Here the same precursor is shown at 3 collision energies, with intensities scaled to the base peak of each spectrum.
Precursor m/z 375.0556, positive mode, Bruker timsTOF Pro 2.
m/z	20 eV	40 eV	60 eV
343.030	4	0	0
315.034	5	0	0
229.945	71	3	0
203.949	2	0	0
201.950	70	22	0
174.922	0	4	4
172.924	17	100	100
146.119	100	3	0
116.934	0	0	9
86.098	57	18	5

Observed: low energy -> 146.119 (C7H16NO2+) base peak; high energy -> 172.924 (C5H2BrO2+) base peak.
Question: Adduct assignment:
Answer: [M+H]+
Question: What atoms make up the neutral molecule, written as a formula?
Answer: C14H19BrN2O5
Question: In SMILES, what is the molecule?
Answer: COC(=O)C(CC(C)C)NC(=O)CNC(=O)c1ccc(Br)o1
